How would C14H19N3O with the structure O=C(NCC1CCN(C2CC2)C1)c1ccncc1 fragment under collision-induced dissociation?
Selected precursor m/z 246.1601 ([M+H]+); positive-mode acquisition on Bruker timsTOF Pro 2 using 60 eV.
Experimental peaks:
"mz","norm. int.","Ion"
"67.0436","3","C4H5N+"
"68.0499","6","C4H6N+"
"70.0658","3","C4H8N+"
"77.0387","3","C6H5+"
"78.0341","100","C5H4N+"
"80.0496","18","C5H6N+"
"82.0651","23","C5H8N+"
"92.0491","3","C6H6N+"
"106.0295","27","C6H4NO+"
"108.0820","5","C7H10N+"
"110.0982","3","C7H12N+"
"135.0566","6","C7H7N2O+"
